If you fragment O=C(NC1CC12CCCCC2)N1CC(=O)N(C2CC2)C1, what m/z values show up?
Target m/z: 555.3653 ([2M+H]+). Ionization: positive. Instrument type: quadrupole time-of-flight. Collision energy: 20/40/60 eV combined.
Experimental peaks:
<pre>
101.035 : 32 C3H5N2O2+
109.103 : 141 C8H13+
127.088 : 129 C6H11N2O+
153.066 : 66 C7H9N2O2+
170.095 : 35
209.130 : 104 C11H17N2O2+
278.187 : 999 C15H24N3O2+
</pre>
CCS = 247.4
